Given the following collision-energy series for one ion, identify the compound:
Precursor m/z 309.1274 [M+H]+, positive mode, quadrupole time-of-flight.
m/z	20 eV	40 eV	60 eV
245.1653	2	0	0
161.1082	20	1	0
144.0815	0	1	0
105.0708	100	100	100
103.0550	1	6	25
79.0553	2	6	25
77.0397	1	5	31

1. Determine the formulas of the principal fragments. 105.0708 C8H9+; 103.0550 C8H7+; 79.0553 C6H7+; 77.0397 C6H5+
2. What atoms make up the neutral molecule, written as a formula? C15H20N2O3S
3. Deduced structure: Cc1cccc(CS(=O)(=O)Cc2noc(CC(C)C)n2)c1
